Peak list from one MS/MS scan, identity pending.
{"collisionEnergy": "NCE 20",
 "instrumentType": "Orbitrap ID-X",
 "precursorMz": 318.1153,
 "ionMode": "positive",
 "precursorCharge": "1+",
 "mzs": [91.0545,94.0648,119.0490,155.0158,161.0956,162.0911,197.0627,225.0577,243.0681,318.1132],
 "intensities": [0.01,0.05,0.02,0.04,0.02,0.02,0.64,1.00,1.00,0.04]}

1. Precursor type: [M+H]+
2. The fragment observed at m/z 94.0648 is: C6H8N+
3. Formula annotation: C17H19NO3S
4. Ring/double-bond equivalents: 9
5. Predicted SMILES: c1(NC(=O)CCCS(=O)(=O)c2ccc(C)cc2)ccccc1
6. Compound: N-phenyl-4-tosylbutanamide
